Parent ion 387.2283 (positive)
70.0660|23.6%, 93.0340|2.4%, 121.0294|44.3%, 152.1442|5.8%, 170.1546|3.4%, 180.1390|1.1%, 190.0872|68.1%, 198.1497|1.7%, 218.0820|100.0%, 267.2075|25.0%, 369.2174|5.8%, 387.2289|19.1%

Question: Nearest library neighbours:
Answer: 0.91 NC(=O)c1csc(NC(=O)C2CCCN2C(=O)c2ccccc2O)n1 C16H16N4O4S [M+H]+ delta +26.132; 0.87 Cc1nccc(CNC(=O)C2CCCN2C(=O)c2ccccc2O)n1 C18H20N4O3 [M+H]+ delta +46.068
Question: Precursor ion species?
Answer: [M+H]+
Question: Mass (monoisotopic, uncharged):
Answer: 386.2206
Question: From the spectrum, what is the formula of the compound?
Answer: C22H30N2O4
Question: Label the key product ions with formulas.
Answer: 218.0820 C12H12NO3+; 190.0872 C11H12NO2+; 121.0294 C7H5O2+
Question: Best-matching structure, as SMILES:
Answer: CC1(C)CN(C(=O)C2CCCN2C(=O)c2ccccc2O)CC2(CCCC2)O1
Question: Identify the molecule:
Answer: 2-(2-{7,7-dimethyl-6-oxa-9-azaspiro[4.5]decane-9-carbonyl}pyrrolidine-1-carbonyl)phenol
Question: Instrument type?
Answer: Bruker timsTOF Pro 2
Question: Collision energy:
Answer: 20/40/60 eV combined
Question: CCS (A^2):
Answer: 193.7
